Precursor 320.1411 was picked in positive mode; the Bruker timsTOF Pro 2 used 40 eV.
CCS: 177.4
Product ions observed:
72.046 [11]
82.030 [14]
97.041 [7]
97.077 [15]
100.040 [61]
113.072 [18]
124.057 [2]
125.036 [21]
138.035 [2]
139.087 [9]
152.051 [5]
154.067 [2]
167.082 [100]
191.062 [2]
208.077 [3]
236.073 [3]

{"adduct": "[M+H]+", "fragments": "152.051 C8H7FNO+, 113.072 C5H9N2O+, 100.040 C4H6NO2+, 97.077 C5H9N2+, 72.046 C3H6NO+", "formula": "C16H18FN3O3", "smiles": "CC(C)c1nnc(CCC(=O)N2CCOc3ccc(F)cc32)o1"}
